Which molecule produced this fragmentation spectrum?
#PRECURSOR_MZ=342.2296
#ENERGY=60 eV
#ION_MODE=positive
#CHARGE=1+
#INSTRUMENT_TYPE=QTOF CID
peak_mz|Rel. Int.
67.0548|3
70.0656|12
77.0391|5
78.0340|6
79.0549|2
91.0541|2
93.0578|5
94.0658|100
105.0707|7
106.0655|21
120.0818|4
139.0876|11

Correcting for [M+H]+, the parent compound comes out at 342.2296 - 1.0073 = 341.2223 Da.
Got 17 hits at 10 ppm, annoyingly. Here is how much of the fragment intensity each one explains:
C16H28FN5O2 -1.1 ppm, 100%
C19H27N5O +2.2 ppm, 100%
C17H32N3O2P -2.6 ppm, 100%
Fragment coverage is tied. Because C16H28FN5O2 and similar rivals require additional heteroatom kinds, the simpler C19H27N5O is chosen (+2.2 ppm; RDBE 9).
Main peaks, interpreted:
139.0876 C7H11N2O+, loss of C12H17N3
106.0655 C7H8N+, loss of C12H20N4O
94.0658 C6H8N+, loss of C13H20N4O
78.0340 C5H4N+, loss of C14H24N4O
70.0656 C4H8N+, loss of C15H20N4O
These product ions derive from Cn1ccc(CNC(=O)NC2CCN(CCc3ccncc3)CC2)c1, molecular formula C19H27N5O.
